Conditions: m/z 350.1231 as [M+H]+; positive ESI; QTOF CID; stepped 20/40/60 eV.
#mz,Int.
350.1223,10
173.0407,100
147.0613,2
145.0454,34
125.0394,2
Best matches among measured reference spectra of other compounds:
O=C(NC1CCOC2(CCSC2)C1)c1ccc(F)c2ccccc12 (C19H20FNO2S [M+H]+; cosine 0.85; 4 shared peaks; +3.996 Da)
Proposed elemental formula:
C18H20FNO3S
Exercise: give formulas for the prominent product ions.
173.0407 C11H6FO+; 145.0454 C10H6F+
Predicted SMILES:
CS(=O)(=O)C1CCC(NC(=O)c2ccc(F)c3ccccc23)CC1
